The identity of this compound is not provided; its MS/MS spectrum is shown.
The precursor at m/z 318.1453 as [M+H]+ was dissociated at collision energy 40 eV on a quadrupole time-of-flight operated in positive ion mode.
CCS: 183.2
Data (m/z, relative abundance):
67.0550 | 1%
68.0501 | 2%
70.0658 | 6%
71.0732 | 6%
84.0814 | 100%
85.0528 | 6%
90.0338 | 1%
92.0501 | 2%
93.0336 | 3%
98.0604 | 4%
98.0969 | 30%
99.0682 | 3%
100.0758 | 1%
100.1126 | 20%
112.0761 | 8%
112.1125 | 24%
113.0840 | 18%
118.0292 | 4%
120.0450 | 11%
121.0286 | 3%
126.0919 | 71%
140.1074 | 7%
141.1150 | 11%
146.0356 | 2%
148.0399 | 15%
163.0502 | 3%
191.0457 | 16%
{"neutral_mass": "317.1376", "precursor_ion": "C16H20N3O4+", "fragments": "126.0919 C7H12NO+, 112.1125 C7H14N+, 100.1126 C6H14N+, 98.0969 C6H12N+, 84.0814 C5H10N+", "diagnostic_ions": "84.0814 = tetrahydropyridinium (piperidine type)", "formula": "C16H19N3O4", "rdbe": "9", "groups": "amide; benzene ring; piperidine", "smiles": "CC1CCN(C(=O)COc2ccc3oc(C(N)=O)nc3c2)CC1"}
